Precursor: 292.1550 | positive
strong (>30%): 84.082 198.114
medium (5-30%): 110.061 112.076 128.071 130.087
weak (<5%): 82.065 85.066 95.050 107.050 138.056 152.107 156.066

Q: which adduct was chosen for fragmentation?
[M+H]+
Molecular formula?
C16H21NO4
SMILES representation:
CC1(C(=O)O)CCN(C(=O)CCCOc2ccccc2)C1
Instrument:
Bruker timsTOF Pro 2
Energy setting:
40 eV
CCS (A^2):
170.5
